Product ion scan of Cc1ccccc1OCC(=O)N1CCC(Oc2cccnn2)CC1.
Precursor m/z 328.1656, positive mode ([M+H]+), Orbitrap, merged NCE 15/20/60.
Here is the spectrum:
# intense
232.133
# moderate
42.034; 68.049; 82.065; 83.073; 84.081; 91.054; 93.070; 121.065; 178.086; 190.086; 204.138
